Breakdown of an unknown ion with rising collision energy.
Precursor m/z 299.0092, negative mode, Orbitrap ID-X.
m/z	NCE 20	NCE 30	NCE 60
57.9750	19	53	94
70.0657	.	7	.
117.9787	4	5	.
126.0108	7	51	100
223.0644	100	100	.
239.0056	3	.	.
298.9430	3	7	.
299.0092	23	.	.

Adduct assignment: [M-H]-. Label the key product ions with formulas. 57.9750 CNS-. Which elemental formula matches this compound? C12H13ClN2OS2. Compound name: N-(2-chlorophenyl)-3-(4,5-dihydro-1,3-thiazol-2-ylsulfanyl)propanamide. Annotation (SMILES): O=C(CCSC1=NCCS1)Nc1ccccc1Cl.
